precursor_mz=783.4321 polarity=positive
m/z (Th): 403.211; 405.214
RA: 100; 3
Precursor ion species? [2M+Na]+
Which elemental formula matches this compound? C22H28N4O2
Instrument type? Bruker timsTOF Pro 2
Energy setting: 20 eV
CCS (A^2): 280.7
